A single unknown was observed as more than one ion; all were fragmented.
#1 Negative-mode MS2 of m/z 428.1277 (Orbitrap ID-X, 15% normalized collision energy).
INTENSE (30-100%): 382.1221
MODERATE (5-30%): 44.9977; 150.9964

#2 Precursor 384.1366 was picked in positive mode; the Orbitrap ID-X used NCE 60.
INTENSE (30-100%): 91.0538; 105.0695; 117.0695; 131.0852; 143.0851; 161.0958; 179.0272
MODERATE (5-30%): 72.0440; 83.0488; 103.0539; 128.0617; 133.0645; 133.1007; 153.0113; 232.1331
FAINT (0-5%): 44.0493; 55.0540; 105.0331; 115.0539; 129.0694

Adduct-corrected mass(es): 383.1295 from 428.1277 as [M+HCOO]-, 383.1293 from 384.1366 as [M+H]+.
- From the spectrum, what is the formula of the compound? C20H21N3O3S
- Main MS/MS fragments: from the [M+H]+ precursor, 161.0958 C11H13O+; 143.0851 C11H11+; 131.0852 C10H11+; 117.0695 C9H9+; 91.0538 C7H7+
- Elucidated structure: O=C(NCCn1cnc2ccsc2c1=O)C1(c2ccccc2)CCOCC1
